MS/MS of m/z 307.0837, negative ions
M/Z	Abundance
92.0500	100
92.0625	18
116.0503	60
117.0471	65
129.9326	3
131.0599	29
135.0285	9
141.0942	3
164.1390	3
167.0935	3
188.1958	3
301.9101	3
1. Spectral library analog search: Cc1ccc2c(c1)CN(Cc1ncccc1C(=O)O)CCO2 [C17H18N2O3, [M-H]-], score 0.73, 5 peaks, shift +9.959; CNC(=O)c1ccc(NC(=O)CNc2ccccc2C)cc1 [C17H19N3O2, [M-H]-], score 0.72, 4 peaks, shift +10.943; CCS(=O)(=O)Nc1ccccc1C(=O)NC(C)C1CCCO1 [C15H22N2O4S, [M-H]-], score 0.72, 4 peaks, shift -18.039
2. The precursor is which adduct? [M-H]-
3. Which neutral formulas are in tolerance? C16H12N4O3 (+0.1 ppm), C12H21Cl2F3O (-3.8 ppm), C9H17FN6OS2 (+6.6 ppm), C10H20ClF3N2OS (-8.8 ppm); 56 CHNOPSFCl formulas within 10 ppm
4. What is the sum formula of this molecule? C16H12N4O3
5. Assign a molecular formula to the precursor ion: C16H11N4O3-
6. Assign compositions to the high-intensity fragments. 92.0500 C6H6N-
7. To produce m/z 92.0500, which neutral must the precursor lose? C10H5N3O3
8. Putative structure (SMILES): O=C(O)c1cccc(NC(=O)c2cn(-c3ccccc3)nn2)c1
9. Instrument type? Bruker timsTOF Pro 2
10. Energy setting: 60 eV
11. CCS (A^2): 180.5
